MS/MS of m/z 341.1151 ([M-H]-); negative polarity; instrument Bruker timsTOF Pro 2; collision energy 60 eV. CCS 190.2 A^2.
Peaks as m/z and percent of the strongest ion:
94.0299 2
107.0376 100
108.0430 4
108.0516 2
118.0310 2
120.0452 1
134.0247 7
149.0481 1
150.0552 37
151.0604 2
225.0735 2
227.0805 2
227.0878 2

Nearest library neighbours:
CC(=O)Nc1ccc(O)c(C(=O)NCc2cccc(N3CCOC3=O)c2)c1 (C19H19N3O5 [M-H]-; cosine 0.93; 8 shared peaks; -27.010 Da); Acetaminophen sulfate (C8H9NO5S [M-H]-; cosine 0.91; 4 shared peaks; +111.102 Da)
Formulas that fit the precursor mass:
C19H22N2S2 (-0.2 ppm), C18H18N2O5 (+2.4 ppm), C10H23ClN6O3S (-5.0 ppm); 75 CHNOPSFCl formulas within 10 ppm
MolecularFormula:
C18H18N2O5
Key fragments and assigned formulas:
150.0552 C8H8NO2-, 134.0247 C7H4NO2-, 107.0376 C6H5NO-
What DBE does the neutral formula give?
11
Inferred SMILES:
O1CCOc2ccc(NC(=O)COc3ccc(NC(C)=O)cc3)cc21
